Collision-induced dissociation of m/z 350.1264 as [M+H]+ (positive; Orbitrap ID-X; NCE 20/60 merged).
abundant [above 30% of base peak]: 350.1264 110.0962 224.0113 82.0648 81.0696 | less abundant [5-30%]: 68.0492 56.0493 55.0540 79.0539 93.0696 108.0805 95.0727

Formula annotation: C17H20ClN3O3
Ion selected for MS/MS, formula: C17H21ClN3O3+
Product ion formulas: 224.0113 C10H7ClNO3+, 110.0962 C7H12N+, 82.0648 C5H8N+, 81.0696 C6H9+, 79.0539 C6H7+, 68.0492 C4H6N+, 56.0493 C3H6N+, 55.0540 C4H7+
Predicted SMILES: CN1C(=O)COc2c(C(=O)NC3CN4CCC3CC4)cc(Cl)cc21
Library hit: Azasetron
